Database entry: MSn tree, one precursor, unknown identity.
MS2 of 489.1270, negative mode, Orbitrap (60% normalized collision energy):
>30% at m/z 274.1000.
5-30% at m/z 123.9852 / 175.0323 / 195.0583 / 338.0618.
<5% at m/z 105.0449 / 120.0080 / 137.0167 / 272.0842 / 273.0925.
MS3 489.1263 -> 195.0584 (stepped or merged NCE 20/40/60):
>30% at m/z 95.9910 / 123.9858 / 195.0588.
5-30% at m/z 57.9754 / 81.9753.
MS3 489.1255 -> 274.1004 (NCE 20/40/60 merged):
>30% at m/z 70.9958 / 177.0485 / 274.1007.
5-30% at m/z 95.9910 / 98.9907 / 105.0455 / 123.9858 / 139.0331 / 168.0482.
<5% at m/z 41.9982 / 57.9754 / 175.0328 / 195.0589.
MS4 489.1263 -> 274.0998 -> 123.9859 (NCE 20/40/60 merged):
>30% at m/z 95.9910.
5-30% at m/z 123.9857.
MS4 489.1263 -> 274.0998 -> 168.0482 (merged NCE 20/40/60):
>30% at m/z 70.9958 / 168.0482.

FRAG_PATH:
C22H25N4O5S2- -(C13H14N2O4S)-> C9H11N2OS-
C22H25N4O5S2- -(C8H9NO4S)-> C14H16N3OS-
1. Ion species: [M-H]-
2. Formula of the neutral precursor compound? C22H26N4O5S2
3. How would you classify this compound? Benzenoids > Benzene and substituted derivatives > Sulfanilides
4. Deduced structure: COc1ccc(NS(=O)(=O)c2cc(-c3nc(C)c(C(=O)N4CCCC4)s3)n(C)c2)c(OC)c1
